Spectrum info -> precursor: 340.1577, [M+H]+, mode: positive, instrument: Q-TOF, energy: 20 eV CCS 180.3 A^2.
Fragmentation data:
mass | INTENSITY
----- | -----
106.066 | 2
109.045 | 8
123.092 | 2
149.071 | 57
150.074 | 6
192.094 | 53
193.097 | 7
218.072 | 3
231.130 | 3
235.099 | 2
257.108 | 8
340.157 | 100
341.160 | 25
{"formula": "C18H18FN5O", "groups": "urea; benzene ring; pyridine; pyrazole; aryl fluoride", "smiles": "CC(NC(=O)Nc1ccnn1Cc1ccccc1F)c1ccncc1", "name": "3-{1-[(2-fluorophenyl)methyl]-1H-pyrazol-5-yl}-1-[1-(pyridin-4-yl)ethyl]urea"}
